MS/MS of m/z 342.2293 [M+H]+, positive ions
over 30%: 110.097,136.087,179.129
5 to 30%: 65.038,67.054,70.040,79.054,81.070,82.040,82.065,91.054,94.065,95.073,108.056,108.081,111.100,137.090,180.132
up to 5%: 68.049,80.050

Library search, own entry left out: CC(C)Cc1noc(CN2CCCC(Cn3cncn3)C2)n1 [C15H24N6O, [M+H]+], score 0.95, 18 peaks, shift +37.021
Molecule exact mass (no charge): 341.2216
Suggest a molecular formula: C19H27N5O
Which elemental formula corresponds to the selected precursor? C19H28N5O+
Main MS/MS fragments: 179.129 C9H15N4+, 136.087 C7H10N3+, 110.097 C7H12N+
Resolved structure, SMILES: C(CNC(=O)CN1CCCC(Cn2cncn2)C1)Cc1ccccc1
MS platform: Bruker timsTOF Pro 2
Collision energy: 60 eV
CCS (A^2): 181.7
